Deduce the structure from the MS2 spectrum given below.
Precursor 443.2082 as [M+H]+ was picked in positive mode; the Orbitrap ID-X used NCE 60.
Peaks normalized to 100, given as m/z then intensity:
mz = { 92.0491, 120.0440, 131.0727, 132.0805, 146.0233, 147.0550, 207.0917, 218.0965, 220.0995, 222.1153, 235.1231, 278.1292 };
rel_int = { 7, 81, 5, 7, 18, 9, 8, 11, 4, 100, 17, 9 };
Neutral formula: C26H26N4O3. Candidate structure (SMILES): c12ccccc1n(C)cc2C(CNC(=O)Nc1ccccc1C(=O)OCC)c1cccnc1. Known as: ETHYL 2-({[2-(1-METHYL-1H-INDOL-3-YL)-2-(PYRIDIN-3-YL)ETHYL]CARBAMOYL}AMINO)BENZOATE.
